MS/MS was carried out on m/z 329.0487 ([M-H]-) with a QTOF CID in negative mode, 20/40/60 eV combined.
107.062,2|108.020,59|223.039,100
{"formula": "C12H15ClN4O3S", "precursor_ion": "C12H14ClN4O3S-", "groups": "amide; sulfone; pyrazole; aryl chloride", "smiles": "Cn1cc(Cl)cc1C(=O)Nc1ccn(CCS(C)(=O)=O)n1"}
